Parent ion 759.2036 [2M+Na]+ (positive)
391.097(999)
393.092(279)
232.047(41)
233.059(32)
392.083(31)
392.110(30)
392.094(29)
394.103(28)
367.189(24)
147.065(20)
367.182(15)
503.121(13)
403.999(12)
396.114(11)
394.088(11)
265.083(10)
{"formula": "C16H21ClN4O2S", "rdbe": "8", "instrument": "Bruker timsTOF Pro 2", "collision_energy": "40 eV", "ccs": "260.1"}
